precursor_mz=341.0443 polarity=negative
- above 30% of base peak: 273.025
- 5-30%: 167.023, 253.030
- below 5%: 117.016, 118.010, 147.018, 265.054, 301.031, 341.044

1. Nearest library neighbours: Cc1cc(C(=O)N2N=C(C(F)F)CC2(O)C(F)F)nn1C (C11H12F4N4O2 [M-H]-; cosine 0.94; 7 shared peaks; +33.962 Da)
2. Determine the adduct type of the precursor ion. [M-H]-
3. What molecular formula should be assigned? C11H11ClF4N4O2
4. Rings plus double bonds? 6
5. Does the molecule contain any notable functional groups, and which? amide, alcohol, pyrazole, aryl chloride
6. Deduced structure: Cc1c(Cl)c(C(=O)N2N=C(C(F)F)CC2(O)C(F)F)nn1C
7. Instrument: Orbitrap ID-X
8. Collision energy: 30% (normalized)
